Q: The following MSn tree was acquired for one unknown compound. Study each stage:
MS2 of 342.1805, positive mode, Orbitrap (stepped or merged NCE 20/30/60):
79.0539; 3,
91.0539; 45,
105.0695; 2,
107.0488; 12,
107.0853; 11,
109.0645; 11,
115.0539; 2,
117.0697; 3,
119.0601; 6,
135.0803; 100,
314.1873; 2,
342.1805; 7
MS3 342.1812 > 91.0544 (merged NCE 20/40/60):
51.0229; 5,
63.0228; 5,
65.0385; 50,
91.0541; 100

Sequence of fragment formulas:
C19H24N3O3+ -(C12H17N3O3)-> C7H7+
Which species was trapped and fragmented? [M+H]+. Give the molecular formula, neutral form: C19H23N3O3. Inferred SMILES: CCOc1ccccc1CN1CCN(c2ccnc(OC)c2)C(=O)C1.
